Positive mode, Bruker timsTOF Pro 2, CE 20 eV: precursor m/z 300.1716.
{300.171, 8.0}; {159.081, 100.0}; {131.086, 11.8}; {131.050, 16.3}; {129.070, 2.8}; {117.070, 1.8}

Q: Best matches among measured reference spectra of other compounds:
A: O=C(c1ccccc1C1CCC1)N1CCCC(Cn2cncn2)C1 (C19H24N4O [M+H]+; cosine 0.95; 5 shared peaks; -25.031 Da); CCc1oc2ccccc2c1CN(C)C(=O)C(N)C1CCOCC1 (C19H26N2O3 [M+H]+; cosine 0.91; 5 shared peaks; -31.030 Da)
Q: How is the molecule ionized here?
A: [M+H]+
Q: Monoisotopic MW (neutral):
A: 299.1634
Q: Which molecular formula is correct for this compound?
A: C17H21N3O2
Q: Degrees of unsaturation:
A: 9
Q: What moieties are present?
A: amide; urea; benzene ring; piperazine
Q: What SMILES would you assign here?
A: O=C(c1ccccc1C1CCC1)N1CCN2C(=O)NCC2C1
